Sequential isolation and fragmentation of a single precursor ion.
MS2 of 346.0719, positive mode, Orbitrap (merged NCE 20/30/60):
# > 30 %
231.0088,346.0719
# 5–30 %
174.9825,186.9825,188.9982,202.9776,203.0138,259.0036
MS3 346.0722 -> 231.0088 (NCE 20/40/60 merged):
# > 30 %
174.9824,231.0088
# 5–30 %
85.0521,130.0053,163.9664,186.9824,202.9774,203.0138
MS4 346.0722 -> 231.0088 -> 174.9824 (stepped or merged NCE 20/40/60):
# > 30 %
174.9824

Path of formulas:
C14H18Cl2N3O3+ -(C5H9NO2)-> C9H9Cl2N2O+ -(C3H4O)-> C6H5Cl2N2+
adduct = [M+H]+
formula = C14H17Cl2N3O3
smiles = C1(C(=O)N2CCOCC2)CN(c2ncc(Cl)cc2Cl)CCO1
